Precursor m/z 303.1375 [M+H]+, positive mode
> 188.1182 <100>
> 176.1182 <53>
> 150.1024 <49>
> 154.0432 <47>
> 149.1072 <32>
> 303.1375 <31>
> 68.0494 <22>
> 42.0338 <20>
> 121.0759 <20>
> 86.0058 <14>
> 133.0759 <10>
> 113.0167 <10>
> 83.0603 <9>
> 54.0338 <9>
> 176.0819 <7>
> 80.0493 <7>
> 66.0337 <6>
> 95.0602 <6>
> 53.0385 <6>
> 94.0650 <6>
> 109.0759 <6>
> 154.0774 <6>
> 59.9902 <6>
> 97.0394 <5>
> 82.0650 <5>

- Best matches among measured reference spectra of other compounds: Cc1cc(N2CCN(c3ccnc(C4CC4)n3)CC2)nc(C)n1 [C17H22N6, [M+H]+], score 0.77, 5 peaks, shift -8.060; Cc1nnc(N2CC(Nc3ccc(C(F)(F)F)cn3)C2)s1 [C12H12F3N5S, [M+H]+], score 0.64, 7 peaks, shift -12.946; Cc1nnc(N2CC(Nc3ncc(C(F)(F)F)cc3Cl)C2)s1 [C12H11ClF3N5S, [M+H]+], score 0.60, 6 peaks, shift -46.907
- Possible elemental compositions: C13H19F5O2 (-1.0 ppm), C11H24FO6P (+2.5 ppm), C14H18N6S (-3.8 ppm); 19 CHNOPSFCl formulas within 5 ppm
- Candidate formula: C14H18N6S
- Proposed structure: C1C(Nc2cc(C)nc(C3CC3)n2)CN1c1nnc(C)s1
- Which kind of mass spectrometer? Orbitrap ID-X, MSn scans merged into one pseudo-MS2
- Which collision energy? stepped or merged NCE 20/30/40/45/60
